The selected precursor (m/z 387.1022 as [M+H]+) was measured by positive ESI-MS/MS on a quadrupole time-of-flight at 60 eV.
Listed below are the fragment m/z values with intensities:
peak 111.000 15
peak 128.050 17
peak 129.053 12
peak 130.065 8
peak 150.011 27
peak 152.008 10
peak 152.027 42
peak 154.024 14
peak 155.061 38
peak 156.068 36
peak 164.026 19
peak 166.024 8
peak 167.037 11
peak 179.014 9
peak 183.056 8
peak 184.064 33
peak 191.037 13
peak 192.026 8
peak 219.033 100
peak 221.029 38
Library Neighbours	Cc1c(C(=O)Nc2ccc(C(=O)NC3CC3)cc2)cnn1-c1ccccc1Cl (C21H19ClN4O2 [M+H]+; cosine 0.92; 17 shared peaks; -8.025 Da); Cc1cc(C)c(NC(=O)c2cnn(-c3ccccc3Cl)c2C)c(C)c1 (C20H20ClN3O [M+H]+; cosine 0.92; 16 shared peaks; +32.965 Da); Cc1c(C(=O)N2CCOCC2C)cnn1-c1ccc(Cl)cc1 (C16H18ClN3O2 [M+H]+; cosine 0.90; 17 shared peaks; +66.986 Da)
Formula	C19H16ClFN4O2
Precursor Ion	C19H17ClFN4O2+
Smiles	CC(=O)Nc1ccc(F)c(NC(=O)c2cnn(-c3ccccc3Cl)c2C)c1
